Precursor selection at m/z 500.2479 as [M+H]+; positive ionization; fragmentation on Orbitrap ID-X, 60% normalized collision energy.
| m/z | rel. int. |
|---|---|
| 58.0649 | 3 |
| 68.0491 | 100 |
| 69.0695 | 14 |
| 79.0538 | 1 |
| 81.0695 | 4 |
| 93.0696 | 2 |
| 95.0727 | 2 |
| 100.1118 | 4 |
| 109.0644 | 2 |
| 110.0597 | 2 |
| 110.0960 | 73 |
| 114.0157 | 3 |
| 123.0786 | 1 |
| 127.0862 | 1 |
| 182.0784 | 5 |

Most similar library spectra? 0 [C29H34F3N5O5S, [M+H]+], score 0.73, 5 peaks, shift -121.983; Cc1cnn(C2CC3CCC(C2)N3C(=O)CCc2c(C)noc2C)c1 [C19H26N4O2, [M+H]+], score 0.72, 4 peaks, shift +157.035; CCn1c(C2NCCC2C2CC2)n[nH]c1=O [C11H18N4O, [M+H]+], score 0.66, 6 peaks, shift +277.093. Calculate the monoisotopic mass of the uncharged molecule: 499.2406. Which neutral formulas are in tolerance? C23H32F3N5O4 (0.0 ppm), C20H34ClN9O4 (-3.2 ppm), C17H37ClF3N5O6 (+4.4 ppm), C16H37F3N5O7P (+4.7 ppm); 97 CHNOPSFCl formulas within 5 ppm. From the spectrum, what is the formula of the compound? C23H32F3N5O4. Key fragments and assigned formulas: 182.0784 C7H11F3NO+; 110.0960 C7H12N+; 81.0695 C6H9+; 69.0695 C5H9+; 68.0491 C4H6N+. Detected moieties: amide; lactam; nitrile; piperidine; pyrrolidine; trifluoromethyl. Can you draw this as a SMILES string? CC(C)(C)C(NC(=O)C(F)(F)F)C(=O)N1CC2C(C1C(=O)NC(C#N)CC1CCNC1=O)C2(C)C. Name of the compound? Nirmatrelvir.
